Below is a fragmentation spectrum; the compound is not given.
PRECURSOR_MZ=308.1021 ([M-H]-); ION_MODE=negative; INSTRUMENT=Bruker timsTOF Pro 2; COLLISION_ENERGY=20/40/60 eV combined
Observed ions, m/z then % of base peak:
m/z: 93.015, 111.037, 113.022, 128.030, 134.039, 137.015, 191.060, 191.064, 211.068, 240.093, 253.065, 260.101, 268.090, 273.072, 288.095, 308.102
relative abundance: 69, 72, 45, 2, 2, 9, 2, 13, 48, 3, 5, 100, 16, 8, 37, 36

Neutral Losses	FH (hydrogen fluoride) to 288.095
Formula	C15H14F3N3O
Smiles	c1cc(NC(=O)N(C)C(C)c2cc(F)ccc2F)c(F)cn1
